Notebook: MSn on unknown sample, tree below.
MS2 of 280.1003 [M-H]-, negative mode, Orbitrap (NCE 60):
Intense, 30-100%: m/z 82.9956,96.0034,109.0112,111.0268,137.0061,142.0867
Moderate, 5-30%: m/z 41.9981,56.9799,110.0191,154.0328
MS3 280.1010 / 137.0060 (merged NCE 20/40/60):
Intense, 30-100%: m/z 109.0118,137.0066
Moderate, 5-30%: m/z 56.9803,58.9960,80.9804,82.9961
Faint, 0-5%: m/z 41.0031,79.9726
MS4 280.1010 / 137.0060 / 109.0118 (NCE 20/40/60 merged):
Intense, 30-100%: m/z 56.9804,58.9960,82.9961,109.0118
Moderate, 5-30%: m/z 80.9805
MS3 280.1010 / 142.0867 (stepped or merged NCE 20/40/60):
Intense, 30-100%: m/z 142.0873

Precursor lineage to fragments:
C14H18NO3S-, minus C7H13NO2 gives C7H5OS-, minus CO gives C6H5S-
C14H18NO3S-, minus C7H6OS gives C7H12NO2-
FORMULA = C14H19NO3S
SMILES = O=C(O)CC1CCN(C(=O)CCc2ccsc2)CC1
